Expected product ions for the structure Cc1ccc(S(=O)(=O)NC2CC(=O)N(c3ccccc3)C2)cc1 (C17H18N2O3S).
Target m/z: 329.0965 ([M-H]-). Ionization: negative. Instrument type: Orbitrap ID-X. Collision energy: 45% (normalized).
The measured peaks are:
S (above 30% of base peak): m/z 170.0283 [C7H8NO2S-]
M (5-30%): m/z 106.0663 [C7H8N-],155.0174 [C7H7O2S-]
W (below 5%): m/z 210.0599 [C10H12NO2S-]
